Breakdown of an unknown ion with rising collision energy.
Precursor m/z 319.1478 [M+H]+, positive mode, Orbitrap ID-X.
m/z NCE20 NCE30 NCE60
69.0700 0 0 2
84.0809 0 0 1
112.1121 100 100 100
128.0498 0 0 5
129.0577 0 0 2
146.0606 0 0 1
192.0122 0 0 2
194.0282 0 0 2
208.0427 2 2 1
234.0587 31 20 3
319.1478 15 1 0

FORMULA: C17H22N2O2S
SMILES: O=S(=O)(CC(C)N1CCCCC1)c1cccc2cccnc12
